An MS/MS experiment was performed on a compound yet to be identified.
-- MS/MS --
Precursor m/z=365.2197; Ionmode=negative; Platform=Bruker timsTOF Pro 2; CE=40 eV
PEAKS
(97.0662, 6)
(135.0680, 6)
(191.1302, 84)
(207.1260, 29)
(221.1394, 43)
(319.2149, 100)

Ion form [M+HCOO]-; neutral M computed as 365.2197 - 44.9982 = 320.2215.
Only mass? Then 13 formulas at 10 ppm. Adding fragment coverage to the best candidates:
C17H28N4O2 +0.8 ppm, 100%
C15H33N2O3P -4.3 ppm, 100%
C16H32O6 +5.0 ppm, 100%
C13H24N10 +9.2 ppm, 100%
C17H33FO2S +9.3 ppm, 89%
Equally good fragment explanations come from C17H28N4O2 and C16H32O6. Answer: C17H28N4O2, with +0.8 ppm error and RDBE 6.
Explained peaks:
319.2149 C17H27N4O2-, loss of formic acid from the adduct (CH2O2)
221.1394 C11H17N4O-, loss of C7H12O3
207.1260 C10H15N4O-, loss of C8H14O3
191.1302 C10H15N4-, loss of C8H14O4
135.0680 C6H7N4-, loss of C12H22O4
97.0662 C6H9O-, loss of C12H20N4O3
Which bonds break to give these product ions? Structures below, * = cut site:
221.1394 *CNc1cc(N2CCCC(CO)C2)ncn1
207.1260 *Nc1cc(N2CCCC(CO)C2)ncn1
97.0662 *C1(O)CCCCC1
So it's OCC1CCCN(c2cc(NCC3(O)CCCCC3)ncn2)C1, which fits C17H28N4O2.
